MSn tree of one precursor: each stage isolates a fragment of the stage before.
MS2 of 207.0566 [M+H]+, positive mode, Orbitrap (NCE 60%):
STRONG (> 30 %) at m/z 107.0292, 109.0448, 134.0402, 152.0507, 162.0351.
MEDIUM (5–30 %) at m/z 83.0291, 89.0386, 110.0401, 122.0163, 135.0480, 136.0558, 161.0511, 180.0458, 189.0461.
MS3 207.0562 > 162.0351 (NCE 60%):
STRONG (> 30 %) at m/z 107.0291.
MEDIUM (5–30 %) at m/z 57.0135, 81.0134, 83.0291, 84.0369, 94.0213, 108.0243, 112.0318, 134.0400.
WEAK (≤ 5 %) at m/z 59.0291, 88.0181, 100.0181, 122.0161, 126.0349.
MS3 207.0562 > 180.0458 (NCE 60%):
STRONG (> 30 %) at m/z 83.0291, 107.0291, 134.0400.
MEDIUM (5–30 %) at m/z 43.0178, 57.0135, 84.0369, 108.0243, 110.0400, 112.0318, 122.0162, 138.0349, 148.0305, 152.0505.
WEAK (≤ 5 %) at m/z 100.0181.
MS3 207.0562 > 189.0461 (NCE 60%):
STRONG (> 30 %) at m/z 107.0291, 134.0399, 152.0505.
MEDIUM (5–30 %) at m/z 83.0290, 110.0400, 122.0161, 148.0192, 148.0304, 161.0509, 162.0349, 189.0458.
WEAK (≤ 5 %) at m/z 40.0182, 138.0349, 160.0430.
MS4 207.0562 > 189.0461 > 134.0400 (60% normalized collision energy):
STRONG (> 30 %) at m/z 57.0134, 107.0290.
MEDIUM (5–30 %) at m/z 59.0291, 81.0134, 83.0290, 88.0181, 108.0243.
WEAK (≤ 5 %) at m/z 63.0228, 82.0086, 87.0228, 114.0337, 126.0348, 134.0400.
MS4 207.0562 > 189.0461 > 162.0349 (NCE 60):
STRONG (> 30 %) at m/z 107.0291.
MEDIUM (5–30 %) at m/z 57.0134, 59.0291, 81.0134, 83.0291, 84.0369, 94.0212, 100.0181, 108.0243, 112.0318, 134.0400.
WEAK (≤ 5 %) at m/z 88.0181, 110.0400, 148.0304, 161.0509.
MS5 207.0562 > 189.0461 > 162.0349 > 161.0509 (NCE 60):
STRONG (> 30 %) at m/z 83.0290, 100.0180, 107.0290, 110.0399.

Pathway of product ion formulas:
C10H8FN2O2+ -(CH3NO)-> C9H5FNO+
C10H8FN2O2+ -(CHN)-> C9H7FNO2+
C10H8FN2O2+ -(H2O)-> C10H6FN2O+ -(C2HNO)-> C8H5FN+
C10H8FN2O2+ -(H2O)-> C10H6FN2O+ -(CHN)-> C9H5FNO+
Formula	C10H7FN2O2
Name	5-fluoro-2-(1H-imidazol-1-yl)benzoic acid
Smiles	O=C(O)c1cc(F)ccc1-n1ccnc1
